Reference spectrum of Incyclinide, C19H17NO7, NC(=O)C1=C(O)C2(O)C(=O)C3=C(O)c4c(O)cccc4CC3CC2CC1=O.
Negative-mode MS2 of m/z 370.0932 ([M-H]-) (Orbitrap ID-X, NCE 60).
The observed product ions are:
239.071[1000],
257.081[904],
224.047[405],
243.065[273],
229.086[210],
159.045[169],
86.024[148],
211.076[126],
238.063[122],
225.055[120],
164.035[110],
41.998[101],
265.050[82],
237.055[64],
285.076[63],
187.040[58]
